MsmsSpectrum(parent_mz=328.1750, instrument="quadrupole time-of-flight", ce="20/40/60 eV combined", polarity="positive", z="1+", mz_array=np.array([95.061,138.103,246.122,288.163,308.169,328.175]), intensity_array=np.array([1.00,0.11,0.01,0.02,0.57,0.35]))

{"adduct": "[M+H]+", "neutral_mass": "327.1671", "precursor_ion": "C15H21F3N5+", "fragments": "308.169 C15H20F2N5+, 138.103 C7H12N3+, 95.061 C5H7N2+", "neutral_losses": "FH (hydrogen fluoride) to 308.169", "formula": "C15H20F3N5", "rdbe": "7", "groups": "tertiary amine; imidazole; pyrazole; trifluoromethyl", "smiles": "CN(Cc1cnn(C)c1)CC1CCc2nc(C(F)(F)F)cn2C1"}
